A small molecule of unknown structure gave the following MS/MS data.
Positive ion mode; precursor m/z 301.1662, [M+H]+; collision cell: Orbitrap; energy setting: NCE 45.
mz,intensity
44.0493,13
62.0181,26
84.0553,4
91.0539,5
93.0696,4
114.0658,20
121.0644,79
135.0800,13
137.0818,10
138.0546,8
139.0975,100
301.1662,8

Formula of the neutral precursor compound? C16H20N4O2
Give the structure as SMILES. COc1ccccc1CCC(=O)N1CCn2c(C)nnc2C1
